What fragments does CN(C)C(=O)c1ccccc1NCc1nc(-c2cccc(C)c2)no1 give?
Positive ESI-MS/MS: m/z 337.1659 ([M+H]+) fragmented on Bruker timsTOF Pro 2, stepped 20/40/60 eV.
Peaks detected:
s (> 30 %) | 132.045,264.114
m (5–30 %) | 77.039,105.034,177.103,292.109
CCS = 179.2
